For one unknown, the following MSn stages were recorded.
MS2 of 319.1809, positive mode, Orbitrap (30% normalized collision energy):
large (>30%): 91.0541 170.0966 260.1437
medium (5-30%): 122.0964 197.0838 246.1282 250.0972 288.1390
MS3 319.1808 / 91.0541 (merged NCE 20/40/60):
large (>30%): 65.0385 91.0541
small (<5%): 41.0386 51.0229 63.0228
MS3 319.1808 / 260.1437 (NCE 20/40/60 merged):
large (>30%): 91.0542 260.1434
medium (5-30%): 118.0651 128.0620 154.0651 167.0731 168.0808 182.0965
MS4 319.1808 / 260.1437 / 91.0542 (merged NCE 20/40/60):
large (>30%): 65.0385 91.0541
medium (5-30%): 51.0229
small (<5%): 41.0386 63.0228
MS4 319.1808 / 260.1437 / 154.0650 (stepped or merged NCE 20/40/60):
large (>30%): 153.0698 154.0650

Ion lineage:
C21H23N2O+, minus C14H16N2O gives C7H7+
C21H23N2O+, minus C2H5NO gives C19H18N+, minus C12H11N gives C7H7+
C21H23N2O+, minus C2H5NO gives C19H18N+, minus C8H10 gives C11H8N+
Which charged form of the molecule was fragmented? [M+H]+. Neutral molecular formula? C21H22N2O. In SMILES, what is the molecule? c1cc(-n2cccc2CC(=O)N(C)Cc2ccccc2)ccc1C.
